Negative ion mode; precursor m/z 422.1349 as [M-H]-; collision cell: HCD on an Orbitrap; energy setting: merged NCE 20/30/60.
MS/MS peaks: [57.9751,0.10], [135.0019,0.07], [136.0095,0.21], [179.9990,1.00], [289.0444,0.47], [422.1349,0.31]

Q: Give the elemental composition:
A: C23H22FN3O2S
Q: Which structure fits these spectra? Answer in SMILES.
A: Cc1[nH]c(SCc2ccccc2F)nc(=O)c1CC(=O)N1CCc2ccccc2C1
